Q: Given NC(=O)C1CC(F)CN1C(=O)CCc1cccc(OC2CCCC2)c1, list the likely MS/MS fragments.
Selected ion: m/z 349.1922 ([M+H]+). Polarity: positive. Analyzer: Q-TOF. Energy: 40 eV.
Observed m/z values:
w, ≤ 5 % | 77.039	93.070	217.122
m, 5–30 % | 103.055	107.050	133.078
s, > 30 % | 88.056	121.065	149.060
CCS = 178.6
